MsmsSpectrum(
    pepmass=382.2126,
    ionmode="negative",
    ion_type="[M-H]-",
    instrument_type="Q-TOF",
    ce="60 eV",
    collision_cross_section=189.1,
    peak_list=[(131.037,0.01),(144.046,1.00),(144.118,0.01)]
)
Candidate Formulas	C19H33ClF3NO (-1.0 ppm), C22H29N3O3 (-2.6 ppm), C14H30FN5O6 (+4.9 ppm), C12H30FN9O2S (-7.4 ppm), C17H37NO4S2 (+9.1 ppm); 47 CHNOPSFCl formulas within 10 ppm
Formula	C22H29N3O3
Precursor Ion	C22H28N3O3-
Fragments	144.046 C9H6NO-
Groups	amide; lactam; methoxy; benzene ring; indole; piperidine
Smiles	COc1ccc2[nH]cc(CC(=O)N3CCC(CN4CCCCC4=O)CC3)c2c1
